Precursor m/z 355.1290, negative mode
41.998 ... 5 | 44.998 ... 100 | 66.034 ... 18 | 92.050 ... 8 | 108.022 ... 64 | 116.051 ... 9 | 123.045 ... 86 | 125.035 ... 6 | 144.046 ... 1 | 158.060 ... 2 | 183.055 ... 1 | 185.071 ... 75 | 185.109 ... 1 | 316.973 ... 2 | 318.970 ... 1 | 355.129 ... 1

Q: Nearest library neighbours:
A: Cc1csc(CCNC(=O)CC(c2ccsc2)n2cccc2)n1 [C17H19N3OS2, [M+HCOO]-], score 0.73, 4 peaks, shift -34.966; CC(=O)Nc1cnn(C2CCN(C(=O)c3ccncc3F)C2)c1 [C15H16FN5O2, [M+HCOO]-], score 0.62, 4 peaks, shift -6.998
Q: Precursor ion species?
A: [M+HCOO]-
Q: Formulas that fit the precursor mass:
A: C14H22F3O2P (-0.5 ppm), C13H18F4N2O2 (+1.1 ppm), C18H18N2O3 (-3.0 ppm), C10H20ClFN6O2 (-4.0 ppm), C16H17F3N2O (+4.8 ppm); 21 CHNOPSFCl formulas within 5 ppm
Q: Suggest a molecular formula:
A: C18H18N2O3
Q: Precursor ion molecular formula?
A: C19H19N2O5-
Q: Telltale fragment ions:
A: 41.998 = cyanate
Q: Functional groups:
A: methoxy, urea, benzene ring, alkyne
Q: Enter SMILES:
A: COc1ccccc1OCC#CCNC(=O)Nc1ccccc1
Q: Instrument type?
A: Orbitrap ID-X
Q: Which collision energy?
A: stepped or merged NCE 15/20/60
